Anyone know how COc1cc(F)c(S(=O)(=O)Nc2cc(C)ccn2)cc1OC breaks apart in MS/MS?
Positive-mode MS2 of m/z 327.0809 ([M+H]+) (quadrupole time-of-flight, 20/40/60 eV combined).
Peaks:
strong (>30%): 327.0818
medium (5-30%): 230.0855 219.0128 215.0620 171.0457 156.0582 155.0508 143.0507 141.0350 113.0402 112.0325 108.0687 107.0609 95.0299 81.0578 80.0502
CCS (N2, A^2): 173.5
